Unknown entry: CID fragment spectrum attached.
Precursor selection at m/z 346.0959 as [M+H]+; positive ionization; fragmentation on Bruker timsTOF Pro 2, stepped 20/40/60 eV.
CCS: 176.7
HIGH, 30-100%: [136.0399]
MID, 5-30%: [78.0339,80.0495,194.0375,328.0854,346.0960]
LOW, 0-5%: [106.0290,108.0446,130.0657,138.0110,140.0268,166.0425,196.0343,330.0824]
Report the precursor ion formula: C17H17ClN3O3+. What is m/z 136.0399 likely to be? C7H6NO2+. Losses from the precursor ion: H2O (water) to 328.0854. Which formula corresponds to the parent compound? C17H16ClN3O3. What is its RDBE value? 11. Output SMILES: COc1ncccc1C(=O)NC1CCN(c2ccccc2Cl)C1=O.
